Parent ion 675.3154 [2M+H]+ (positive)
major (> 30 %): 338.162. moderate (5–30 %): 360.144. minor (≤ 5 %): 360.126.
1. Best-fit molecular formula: C18H19N5O2
2. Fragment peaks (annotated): 338.162 C18H20N5O2+
3. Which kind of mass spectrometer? Bruker timsTOF Pro 2
4. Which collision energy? 20 eV
5. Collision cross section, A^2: 251.9
